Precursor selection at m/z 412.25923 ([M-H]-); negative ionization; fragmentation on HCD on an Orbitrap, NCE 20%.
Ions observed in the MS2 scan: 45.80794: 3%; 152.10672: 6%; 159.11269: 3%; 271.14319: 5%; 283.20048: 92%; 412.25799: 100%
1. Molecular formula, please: C24H35N3O3
2. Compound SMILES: CCOCCCNC(=O)C(Cc1c[nH]c2ccccc12)NC(=O)C1CCC(C)CC1
3. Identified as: N-(3-ETHOXYPROPYL)-3-(1H-INDOL-3-YL)-2-[(4-METHYLCYCLOHEXYL)FORMAMIDO]PROPANAMIDE
